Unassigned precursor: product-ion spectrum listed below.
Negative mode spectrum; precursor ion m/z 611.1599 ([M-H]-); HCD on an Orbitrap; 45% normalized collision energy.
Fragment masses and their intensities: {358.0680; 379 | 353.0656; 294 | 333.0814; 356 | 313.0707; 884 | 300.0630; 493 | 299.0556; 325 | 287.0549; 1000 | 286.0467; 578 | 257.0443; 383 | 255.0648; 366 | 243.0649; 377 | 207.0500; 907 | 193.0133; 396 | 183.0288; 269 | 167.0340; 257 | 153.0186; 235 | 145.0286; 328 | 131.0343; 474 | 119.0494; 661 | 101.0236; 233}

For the [M-H]- case the neutral comes to 611.1599 + 1.0073 = 612.1672 Da.
For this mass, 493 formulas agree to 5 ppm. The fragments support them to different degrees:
C24H32N6O9S2 -0.1 ppm, 100%
C35H24F4N2O4 -0.1 ppm, 100%
C30H30FN2O9P -0.2 ppm, 100%
C20H28F3N8O9P +0.5 ppm, 100%
C27H32O16 -3.0 ppm, 100%
Fragment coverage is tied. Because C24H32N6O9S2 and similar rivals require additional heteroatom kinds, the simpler C27H32O16 is chosen (-3.0 ppm; RDBE 12).
Can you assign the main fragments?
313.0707 C17H13O6-, loss of C10H18O10
300.0630 C16H12O6-, loss of C11H19O10
287.0549 C15H11O6-, loss of C12H20O10
286.0467 C15H10O6-, loss of C12H21O10
257.0443 C14H9O5-, loss of C13H22O11
207.0500 C7H11O7-, loss of C20H20O9
193.0133 C9H5O5-, loss of C18H26O11
131.0343 C5H7O4-, loss of C22H24O12
119.0494 C8H7O-, loss of C19H24O15
Possible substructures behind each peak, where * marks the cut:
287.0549 *C1=C(O)C(=C(O)C=Cc2ccc(O)cc2)C(=O)C(*)(O)C1=O
286.0467 *C1=C(O)C(=C(O)C=Cc2ccc(O)cc2)C(=O)C(*)(O)C1=O
119.0494 *C=Cc1ccc(O)cc1
Biosynthetic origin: Shikimates and Phenylpropanoids; Flavonoids
Identified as Hydroxysafflor Yellow A (C27H32O16); SMILES: O=C1C(=C(O)C=Cc2ccc(O)cc2)C(O)=C(C2OC(CO)C(O)C(O)C2O)C(=O)C1(O)C1OC(CO)C(O)C(O)C1O
Stereochemistry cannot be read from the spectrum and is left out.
